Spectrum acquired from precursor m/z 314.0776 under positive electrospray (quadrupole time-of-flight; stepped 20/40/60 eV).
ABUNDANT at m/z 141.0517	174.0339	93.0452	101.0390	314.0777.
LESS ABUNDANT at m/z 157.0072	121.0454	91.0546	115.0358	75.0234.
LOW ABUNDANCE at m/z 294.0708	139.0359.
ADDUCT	[M+H]+
FRAGMENTS	141.0517 C8H7F2+; 101.0390 C8H5+; 93.0452 C5H5N2+
FORMULA	C13H13F2N3O2S
GROUPS	aniline nitrogen, sulfonamide, benzene ring, pyridine, aryl fluoride
SMILES	CC(Nc1ncccc1S(N)(=O)=O)c1ccc(F)c(F)c1
